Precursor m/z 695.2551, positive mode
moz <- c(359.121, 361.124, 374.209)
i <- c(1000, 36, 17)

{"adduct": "[2M+Na]+", "neutral_mass": "336.1321", "formula": "C16H20N2O6", "fragments": "359.121 C16H20N2NaO6+", "rdbe": "8", "instrument": "Bruker timsTOF Pro 2", "collision_energy": "20 eV", "ccs": "250.7"}
